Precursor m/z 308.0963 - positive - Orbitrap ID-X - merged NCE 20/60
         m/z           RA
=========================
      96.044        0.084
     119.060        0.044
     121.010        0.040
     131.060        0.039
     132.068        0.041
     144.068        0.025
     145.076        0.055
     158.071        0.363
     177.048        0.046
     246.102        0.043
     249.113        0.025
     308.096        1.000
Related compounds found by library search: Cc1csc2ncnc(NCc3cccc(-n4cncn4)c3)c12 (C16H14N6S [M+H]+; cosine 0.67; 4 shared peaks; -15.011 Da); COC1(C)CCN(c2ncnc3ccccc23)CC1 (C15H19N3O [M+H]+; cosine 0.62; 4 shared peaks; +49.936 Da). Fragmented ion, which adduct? [M+H]+. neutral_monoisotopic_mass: 307.0892. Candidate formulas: C16H13N5S (-0.5 ppm), C17H19Cl2N (-1.4 ppm), C9H16F3NO7 (+3.7 ppm), C11H17NO9 (-4.3 ppm); 23 CHNOPSFCl formulas within 5 ppm. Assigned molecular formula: C16H13N5S. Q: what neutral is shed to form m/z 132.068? C8H6N3S. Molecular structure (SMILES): Cc1nc2ccccn2c1-c1n[nH]c(=S)n1-c1ccccc1.
